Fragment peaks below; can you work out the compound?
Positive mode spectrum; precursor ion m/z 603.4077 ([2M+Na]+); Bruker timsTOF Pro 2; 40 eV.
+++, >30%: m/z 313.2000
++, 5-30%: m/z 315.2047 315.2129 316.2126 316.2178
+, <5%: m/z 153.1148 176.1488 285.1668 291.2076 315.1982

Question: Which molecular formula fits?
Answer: C16H26N4O
Question: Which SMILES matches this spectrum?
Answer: CC(C)CC1(C(=O)NCCc2nncn2C2CC2)CCC1
